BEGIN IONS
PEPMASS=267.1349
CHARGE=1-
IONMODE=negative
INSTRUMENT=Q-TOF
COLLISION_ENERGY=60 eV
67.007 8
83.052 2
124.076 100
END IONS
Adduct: [M-H]-
Formula: C13H20N2O4
Precursor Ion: C13H19N2O4-
Fragments: 124.076 C7H10NO-; 67.007 C3HNO-
Smiles: CC(NC(=O)c1cc(C(C)(C)C)on1)C(C)C(=O)O
Name: 3-[(5-tert-butyl-1,2-oxazol-3-yl)formamido]-2-methylbutanoic acid
